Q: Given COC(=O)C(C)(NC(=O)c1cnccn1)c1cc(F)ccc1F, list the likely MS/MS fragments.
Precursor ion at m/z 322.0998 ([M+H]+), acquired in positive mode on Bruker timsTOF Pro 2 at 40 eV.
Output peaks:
Major [30-100%]: m/z 79.0304 / 139.0364 / 171.0626
Moderate [5-30%]: m/z 107.0249 / 119.0297 / 124.0512 / 156.0624 / 262.0797
Minor [0-5%]: m/z 81.0464 / 157.0470 / 167.0313 / 199.0669 / 219.0736 / 234.0845
